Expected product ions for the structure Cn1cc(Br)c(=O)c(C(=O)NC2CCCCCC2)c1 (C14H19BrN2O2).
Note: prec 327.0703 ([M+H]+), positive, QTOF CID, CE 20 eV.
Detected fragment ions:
212.967,13 [C7H6BrN2O+]
213.951,44 [C7H5BrNO2+]
230.977,100 [C7H8BrN2O2+]
231.961,2
327.070,55 [C14H20BrN2O2+]
